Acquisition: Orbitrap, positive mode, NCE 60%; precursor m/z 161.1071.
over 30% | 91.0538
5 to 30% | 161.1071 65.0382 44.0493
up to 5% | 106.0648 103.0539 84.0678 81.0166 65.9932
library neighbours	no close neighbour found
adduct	[M+H]+
candidate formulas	C10H12N2 (-1.4 ppm)
formula	C10H12N2
precursor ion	C10H13N2+
diagnostic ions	91.0538 = benzyl/tropylium
rdbe	6
class	Benzene and substituted derivatives
smiles	c1ccc(CC2=NCCN2)cc1
